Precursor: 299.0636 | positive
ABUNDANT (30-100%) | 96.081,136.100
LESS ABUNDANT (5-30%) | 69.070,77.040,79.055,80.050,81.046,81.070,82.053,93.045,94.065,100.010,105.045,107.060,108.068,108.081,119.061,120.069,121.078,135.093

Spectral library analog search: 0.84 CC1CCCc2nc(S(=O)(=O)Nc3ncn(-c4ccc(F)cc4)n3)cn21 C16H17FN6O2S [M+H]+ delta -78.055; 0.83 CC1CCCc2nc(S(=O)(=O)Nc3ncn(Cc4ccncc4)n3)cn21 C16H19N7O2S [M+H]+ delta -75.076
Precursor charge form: [M+H]+
Possible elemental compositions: C11H14N4O2S2 (+1.7 ppm), C14H13F2O3P (-2.4 ppm), C8H12F2N4O4S (+5.3 ppm); 63 CHNOPSFCl formulas within 10 ppm
What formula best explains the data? C11H14N4O2S2
Unsaturation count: 7
Molecular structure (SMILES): CC1CCCc2nc(S(=O)(=O)Nc3nccs3)cn21
MS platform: Bruker timsTOF Pro 2
Collision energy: 60 eV
Collision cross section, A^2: 167.7
